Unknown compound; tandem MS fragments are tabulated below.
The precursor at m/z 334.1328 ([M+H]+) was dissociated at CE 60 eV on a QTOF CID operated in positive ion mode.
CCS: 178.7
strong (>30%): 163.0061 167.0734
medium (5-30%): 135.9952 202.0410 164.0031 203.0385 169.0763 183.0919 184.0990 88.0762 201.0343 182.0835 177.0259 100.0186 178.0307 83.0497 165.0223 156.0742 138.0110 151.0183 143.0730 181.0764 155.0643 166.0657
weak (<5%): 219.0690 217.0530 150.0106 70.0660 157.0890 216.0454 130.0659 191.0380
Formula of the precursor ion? C17H21ClN3O2+
Identify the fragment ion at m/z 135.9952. C7H3ClN+
Predicted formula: C17H20ClN3O2
How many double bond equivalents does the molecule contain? 9
What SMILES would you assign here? CC1CN(c2cc(Cl)ccc2C#N)CC1C(=O)N1CCOCC1
